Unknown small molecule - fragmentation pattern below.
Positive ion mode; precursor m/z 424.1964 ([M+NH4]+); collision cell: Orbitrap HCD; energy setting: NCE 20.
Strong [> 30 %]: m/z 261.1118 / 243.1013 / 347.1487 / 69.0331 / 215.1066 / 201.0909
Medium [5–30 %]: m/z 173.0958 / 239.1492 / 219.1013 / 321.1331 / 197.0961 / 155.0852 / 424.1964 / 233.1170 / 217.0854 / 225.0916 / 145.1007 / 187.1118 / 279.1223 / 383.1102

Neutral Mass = 406.1628
Precursor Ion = C21H30NO8+
Fragments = 347.1487 C19H23O6+; 261.1118 C15H17O4+; 243.1013 C15H15O3+
Formula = C21H26O8
Np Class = Terpenoids / Sesquiterpenoids
Groups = ester, lactone, ketone, alcohol
Smiles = C=C(C)C(=O)OC1C2C(=C)C(=O)OC2CC(C)C=CC(=O)C(C)(O)C1OC(C)=O
Reported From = Calea urticifolia, Calea ternifolia
